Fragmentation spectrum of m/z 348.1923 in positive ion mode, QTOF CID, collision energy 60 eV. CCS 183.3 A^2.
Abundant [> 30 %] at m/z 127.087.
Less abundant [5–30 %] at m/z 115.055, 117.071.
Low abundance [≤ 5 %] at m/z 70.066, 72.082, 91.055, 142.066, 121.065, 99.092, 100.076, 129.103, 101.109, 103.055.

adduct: [M+H]+
formula: C18H25N3O4
groups: ester; lactam; methoxy; urea; benzene ring; piperazine
smiles: COC(=O)C(C)(CNC(=O)N1CC(=O)N(C)C(C)C1)c1ccccc1
